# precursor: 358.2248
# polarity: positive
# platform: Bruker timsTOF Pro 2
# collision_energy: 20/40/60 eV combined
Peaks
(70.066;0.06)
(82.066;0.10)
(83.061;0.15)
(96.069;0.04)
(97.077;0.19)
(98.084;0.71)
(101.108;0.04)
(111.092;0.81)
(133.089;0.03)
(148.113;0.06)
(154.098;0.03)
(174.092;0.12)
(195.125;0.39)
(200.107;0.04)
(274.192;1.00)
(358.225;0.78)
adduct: [M+H]+
neutral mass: 357.2165
precursor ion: C19H28N5O2+
fragments: 274.192 C16H24N3O+; 195.125 C9H15N4O+; 174.092 C11H12NO+; 111.092 C6H11N2+; 98.084 C5H10N2+; 97.077 C5H9N2+; 83.061 C4H7N2+; 82.066 C5H8N+
formula: C19H27N5O2
rdbe: 9
groups: amide; tertiary amine; benzene ring; piperazine
name: 2-{4-[(3-methyl-1,2,4-oxadiazol-5-yl)methyl]piperazin-1-yl}-N-[2-(propan-2-yl)phenyl]acetamide
smiles: Cc1noc(CN2CCN(CC(=O)Nc3ccccc3C(C)C)CC2)n1
